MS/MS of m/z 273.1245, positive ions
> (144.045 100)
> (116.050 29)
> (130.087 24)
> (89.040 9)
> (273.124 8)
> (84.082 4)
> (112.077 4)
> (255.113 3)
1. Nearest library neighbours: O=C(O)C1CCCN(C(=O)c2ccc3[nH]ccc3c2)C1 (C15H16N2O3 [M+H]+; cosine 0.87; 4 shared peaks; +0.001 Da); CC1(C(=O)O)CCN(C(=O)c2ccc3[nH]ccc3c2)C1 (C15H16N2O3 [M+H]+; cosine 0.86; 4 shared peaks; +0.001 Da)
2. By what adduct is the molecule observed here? [M+H]+
3. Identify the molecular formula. C15H16N2O3
4. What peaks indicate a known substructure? 84.082 = tetrahydropyridinium (piperidine type)
5. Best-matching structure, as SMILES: O=C(O)C1CCCN(C(=O)c2c[nH]c3ccccc23)C1
6. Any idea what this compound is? 1-(1H-indole-3-carbonyl)piperidine-3-carboxylic acid
7. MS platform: Bruker timsTOF Pro 2
8. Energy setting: stepped 20/40/60 eV
